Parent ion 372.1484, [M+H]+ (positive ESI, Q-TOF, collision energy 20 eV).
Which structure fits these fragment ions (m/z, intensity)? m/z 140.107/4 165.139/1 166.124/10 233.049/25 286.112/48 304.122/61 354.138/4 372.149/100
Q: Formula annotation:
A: C20H22ClN3O2
Q: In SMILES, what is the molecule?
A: CC1(C)CN(C(=O)C2CC2)CCN1C(=O)c1ccc2ccc(Cl)cc2n1
